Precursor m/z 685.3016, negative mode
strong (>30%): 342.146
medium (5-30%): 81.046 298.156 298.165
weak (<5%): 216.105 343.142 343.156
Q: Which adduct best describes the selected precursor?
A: [2M-H]-
Q: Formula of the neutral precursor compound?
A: C18H21N3O4
Q: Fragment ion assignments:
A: 342.146 C18H20N3O4-; 298.156 C17H20N3O2-; 81.046 C4H5N2-
Q: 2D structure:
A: Cn1ncc(C(=O)O)c1C(=O)NCC1(c2ccccc2)CCCCO1
Q: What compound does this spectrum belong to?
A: 1-methyl-5-{[(2-phenyloxan-2-yl)methyl]carbamoyl}-1H-pyrazole-4-carboxylic acid
Q: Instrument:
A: Bruker timsTOF Pro 2
Q: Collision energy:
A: 20/40/60 eV combined
Q: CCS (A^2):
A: 254.6
